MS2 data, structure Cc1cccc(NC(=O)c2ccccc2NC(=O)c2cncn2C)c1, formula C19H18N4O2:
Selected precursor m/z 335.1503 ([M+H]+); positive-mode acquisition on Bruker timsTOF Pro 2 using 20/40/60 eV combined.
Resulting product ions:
90.034/154 (C6H4N+); 109.040/114 (C5H5N2O+); 146.024/533 (C8H4NO2+); 228.077/1000 (C12H10N3O2+); 235.087/25 (C15H11N2O+); 335.151/57 (C19H19N4O2+)
Collision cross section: 190.7
